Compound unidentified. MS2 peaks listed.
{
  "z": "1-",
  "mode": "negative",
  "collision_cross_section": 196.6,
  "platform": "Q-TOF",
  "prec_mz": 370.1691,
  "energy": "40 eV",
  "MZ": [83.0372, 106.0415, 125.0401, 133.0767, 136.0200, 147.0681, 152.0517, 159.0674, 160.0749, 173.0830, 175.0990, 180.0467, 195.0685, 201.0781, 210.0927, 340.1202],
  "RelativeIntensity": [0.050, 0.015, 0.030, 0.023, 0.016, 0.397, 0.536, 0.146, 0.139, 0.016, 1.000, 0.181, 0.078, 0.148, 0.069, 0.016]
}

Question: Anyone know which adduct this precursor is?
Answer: [M-H]-
Question: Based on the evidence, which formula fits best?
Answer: C19H22FN5O2
Question: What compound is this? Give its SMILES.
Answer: COc1ccc(C(C)NC(=O)CCc2c(C)nc3ncnn3c2C)cc1F
